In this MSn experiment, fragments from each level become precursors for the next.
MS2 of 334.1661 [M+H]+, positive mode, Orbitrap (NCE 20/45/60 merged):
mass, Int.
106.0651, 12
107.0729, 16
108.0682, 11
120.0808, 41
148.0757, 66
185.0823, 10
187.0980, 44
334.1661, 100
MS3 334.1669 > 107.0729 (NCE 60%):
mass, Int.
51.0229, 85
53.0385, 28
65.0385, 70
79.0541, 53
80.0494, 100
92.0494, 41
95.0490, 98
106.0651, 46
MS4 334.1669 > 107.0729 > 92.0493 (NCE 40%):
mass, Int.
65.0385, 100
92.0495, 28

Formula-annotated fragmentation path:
C19H20N5O+ -(C12H11N4O)-> C7H9N+ -(CH3)-> C6H6N+
{"formula": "C19H19N5O", "smiles": "Cc1cncc(CCC(=O)Nc2ccc(Nc3ncccn3)cc2)c1"}
